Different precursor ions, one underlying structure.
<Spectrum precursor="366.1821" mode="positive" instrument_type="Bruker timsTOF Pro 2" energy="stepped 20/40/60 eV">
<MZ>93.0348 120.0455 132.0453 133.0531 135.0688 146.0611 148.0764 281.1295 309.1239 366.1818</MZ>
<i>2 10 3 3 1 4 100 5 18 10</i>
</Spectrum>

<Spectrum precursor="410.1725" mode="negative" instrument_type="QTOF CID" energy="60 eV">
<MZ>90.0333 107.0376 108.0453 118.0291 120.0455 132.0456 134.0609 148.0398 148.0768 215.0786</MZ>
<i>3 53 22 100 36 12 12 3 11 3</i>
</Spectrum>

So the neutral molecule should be 365.1748 from 366.1821 as [M+H]+; 365.1743 from 410.1725 as [M+HCOO]-.
Q: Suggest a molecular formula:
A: C21H23N3O3
Q: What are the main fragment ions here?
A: from the [M+HCOO]- precursor, 134.0609 C8H8NO-; 120.0455 C7H6NO-; 118.0291 C7H4NO-; 108.0453 C6H6NO-; 107.0376 C6H5NO-
Q: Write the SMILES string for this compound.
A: O=C(CN1CCOc2ccccc21)NCc1cccc(C(=O)NC2CC2)c1
